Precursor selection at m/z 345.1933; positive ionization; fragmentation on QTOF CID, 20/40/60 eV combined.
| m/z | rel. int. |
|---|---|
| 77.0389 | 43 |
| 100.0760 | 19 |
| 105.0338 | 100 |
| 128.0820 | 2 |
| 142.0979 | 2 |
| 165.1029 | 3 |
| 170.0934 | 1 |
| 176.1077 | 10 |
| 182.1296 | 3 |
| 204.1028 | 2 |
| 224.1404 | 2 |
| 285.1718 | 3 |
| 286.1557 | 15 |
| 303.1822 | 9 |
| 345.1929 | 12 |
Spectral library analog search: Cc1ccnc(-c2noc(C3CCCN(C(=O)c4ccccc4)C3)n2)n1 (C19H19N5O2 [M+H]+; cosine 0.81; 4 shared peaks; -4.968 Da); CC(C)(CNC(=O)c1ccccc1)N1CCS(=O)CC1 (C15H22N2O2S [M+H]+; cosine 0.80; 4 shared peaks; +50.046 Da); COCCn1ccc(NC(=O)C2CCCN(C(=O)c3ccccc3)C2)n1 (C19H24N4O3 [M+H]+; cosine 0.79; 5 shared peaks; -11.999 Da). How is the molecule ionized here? [M+H]+. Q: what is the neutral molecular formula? C18H24N4O3. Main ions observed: 286.1557 C16H20N3O2+, 176.1077 C11H14NO+, 105.0338 C7H5O+, 100.0760 C5H10NO+, 77.0389 C6H5+. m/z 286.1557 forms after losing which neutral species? C2H5NO. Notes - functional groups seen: amide, benzene ring. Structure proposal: CC(=O)NC(C)(C)c1noc(C(NC(=O)c2ccccc2)C(C)C)n1.
